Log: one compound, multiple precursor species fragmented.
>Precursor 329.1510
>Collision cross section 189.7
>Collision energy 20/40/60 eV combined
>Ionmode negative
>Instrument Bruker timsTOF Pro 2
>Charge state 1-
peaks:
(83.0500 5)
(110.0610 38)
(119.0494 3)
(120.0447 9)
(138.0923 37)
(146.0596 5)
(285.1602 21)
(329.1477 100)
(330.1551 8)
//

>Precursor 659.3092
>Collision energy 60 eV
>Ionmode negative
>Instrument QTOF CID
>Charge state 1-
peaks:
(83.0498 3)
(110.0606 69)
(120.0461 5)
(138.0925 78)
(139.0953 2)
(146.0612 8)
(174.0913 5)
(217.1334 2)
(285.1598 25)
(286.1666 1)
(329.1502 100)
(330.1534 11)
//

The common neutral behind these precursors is 330.1583 from 329.1510 as [M-H]-; 330.1582 from 659.3092 as [2M-H]-.
formula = C18H22N2O4
fragments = from the [M-H]- precursor, 285.1602 C17H21N2O2-; 138.0923 C8H12NO-; 120.0447 C7H6NO-; 110.0610 C6H8NO-; 83.0500 C5H7O-
smiles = CC1(C)CN(C(=O)C2CC2)CCN1C(=O)c1cccc(C(=O)O)c1
